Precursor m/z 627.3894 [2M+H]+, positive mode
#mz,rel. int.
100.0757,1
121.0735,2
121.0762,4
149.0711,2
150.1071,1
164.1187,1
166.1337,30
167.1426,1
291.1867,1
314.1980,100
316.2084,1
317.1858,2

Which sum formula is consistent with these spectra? C17H23N5O. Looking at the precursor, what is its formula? C34H47N10O2+. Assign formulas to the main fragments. 314.1980 C17H24N5O+, 166.1337 C9H16N3+, 121.0762 C7H9N2+. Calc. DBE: 9. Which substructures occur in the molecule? amide; piperidine; imidazole; pyrazole. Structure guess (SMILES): O=C(C1CCc2[nH]ncc2C1)N1CCC(Cc2ncc[nH]2)CC1. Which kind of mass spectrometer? Bruker timsTOF Pro 2. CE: 20/40/60 eV combined. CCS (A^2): 243.6.
